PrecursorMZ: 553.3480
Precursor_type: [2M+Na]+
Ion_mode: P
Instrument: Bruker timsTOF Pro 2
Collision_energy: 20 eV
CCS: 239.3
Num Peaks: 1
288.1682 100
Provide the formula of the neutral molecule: C14H23N3O2. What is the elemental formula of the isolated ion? C28H46N6NaO4+.
